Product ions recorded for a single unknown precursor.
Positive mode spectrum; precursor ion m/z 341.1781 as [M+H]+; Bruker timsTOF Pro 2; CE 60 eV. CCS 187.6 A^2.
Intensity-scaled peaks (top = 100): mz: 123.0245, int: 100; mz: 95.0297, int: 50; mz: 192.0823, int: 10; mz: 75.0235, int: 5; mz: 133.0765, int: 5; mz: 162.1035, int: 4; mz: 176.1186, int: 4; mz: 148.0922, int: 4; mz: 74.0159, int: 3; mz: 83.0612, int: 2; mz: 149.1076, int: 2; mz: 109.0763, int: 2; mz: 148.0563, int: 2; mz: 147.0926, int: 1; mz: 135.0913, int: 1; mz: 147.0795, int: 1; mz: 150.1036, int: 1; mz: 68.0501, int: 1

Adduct [M+H]+ -> M = 341.1781 - 1.0073 = 340.1708 Da
Mass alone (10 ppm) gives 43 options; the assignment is C19H21FN4O, error +2.6 ppm, RDBE 11.
Formulas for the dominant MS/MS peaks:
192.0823 C11H11FNO+, loss of C8H11N3
176.1186 C10H14N3+, loss of C9H8FNO
133.0765 C8H9N2+, loss of C11H13FN2O
123.0245 C7H4FO+, loss of C12H18N4
95.0297 C6H4F+, loss of C13H18N4O
Which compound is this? 2-cyclopropyl-4-[4-(4-fluorobenzoyl)piperazin-1-yl]-6-methylpyrimidine, C19H21FN4O, SMILES n1c(N2CCN(C(=O)c3ccc(F)cc3)CC2)cc(C)nc1C1CC1.
